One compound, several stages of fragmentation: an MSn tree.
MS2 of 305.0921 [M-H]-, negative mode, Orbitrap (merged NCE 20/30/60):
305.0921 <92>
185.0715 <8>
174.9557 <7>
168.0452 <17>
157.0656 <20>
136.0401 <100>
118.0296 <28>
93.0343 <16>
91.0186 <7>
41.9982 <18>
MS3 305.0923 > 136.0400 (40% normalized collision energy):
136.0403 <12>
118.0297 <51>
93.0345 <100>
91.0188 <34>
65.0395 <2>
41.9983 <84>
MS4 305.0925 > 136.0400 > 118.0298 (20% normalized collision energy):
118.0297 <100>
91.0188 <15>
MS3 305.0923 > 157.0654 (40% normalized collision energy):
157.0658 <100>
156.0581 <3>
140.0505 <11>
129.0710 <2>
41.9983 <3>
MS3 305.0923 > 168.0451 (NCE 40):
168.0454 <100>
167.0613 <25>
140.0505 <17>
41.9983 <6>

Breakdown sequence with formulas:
C18H13N2O3- -(C11H7NO)-> C7H6NO2- -(H2O)-> C7H4NO-
C18H13N2O3- -(C7H7NO2)-> C11H6NO-
1. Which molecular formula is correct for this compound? C18H14N2O3
2. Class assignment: Benzenoids > Naphthalenes > Naphthols and derivatives
3. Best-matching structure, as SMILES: O=C(NN=Cc1c(O)ccc2ccccc12)c1ccccc1O
4. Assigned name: HNASH
